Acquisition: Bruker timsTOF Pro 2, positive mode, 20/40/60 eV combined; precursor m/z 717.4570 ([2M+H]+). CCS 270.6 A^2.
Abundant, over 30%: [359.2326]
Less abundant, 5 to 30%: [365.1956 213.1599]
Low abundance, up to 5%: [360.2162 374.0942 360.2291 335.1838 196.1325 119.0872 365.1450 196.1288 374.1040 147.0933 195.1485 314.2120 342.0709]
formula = C21H30N2O3
smiles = CCc1ccccc1CC(=O)N1CCC(CC2OCCC2C(N)=O)CC1
name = (2R,3R)-2-({1-[2-(2-ethylphenyl)acetyl]piperidin-4-yl}methyl)oxolane-3-carboxamide
